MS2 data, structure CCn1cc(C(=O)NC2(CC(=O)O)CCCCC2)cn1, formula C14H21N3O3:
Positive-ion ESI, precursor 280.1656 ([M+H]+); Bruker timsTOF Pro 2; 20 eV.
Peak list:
moz = [81.0705,95.0249,97.0764,98.0969,123.0562,140.0828,141.0667,220.1445,262.1557,280.1659]
abundance = [0.03,0.05,0.04,0.11,1.00,0.78,0.23,0.12,0.14,0.41]
